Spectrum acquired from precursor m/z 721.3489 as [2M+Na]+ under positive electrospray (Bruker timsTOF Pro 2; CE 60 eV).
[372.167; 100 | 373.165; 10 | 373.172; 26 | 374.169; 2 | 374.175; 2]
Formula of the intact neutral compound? C21H23N3O2. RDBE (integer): 12.
